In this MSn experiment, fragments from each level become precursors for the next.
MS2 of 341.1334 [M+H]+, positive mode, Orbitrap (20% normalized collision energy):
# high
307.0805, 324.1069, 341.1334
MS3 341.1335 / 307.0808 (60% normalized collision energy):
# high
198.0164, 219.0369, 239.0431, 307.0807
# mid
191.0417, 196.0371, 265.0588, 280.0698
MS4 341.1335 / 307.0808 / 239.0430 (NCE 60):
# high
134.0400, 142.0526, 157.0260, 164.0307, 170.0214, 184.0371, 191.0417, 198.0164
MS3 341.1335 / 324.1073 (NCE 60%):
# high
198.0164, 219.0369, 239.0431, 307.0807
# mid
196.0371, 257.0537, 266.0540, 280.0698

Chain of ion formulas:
C14H16F3N6O+, minus H6N2 gives C14H10F3N4O+
C14H16F3N6O+, minus H3N gives C14H13F3N5O+
Q: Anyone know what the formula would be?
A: C14H15F3N6O
Q: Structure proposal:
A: NCCNc1ncc(C(N)=O)c(Nc2cccc(C(F)(F)F)c2)n1
Q: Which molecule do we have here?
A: Syk Inhibitor II
